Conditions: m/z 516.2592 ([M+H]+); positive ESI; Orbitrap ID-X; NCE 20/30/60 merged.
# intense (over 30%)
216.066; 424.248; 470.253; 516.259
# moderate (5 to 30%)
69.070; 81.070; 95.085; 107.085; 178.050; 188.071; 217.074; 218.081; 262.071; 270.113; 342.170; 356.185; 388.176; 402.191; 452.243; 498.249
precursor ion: C28H38NO8+
fragments: 470.253 C27H36NO6+, 424.248 C26H34NO4+, 402.191 C22H28NO6+, 218.081 C12H12NO3+, 216.066 C12H10NO3+, 188.071 C11H10NO2+, 178.050 C9H8NO3+, 69.070 C5H9+
neutral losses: CH2O2 (formic acid (or H2O + CO)) to 470.253
diagnostic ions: 69.070 = prenyl cation
formula: C28H37NO8
groups: carboxylic acid; lactam; phenol; alcohol; benzene ring; prenyl
smiles: CC(C)=CCCC(C)=CCCC1(C)Oc2c(c(O)cc3c2CN(C(CCC(=O)O)C(=O)O)C3=O)CC1O
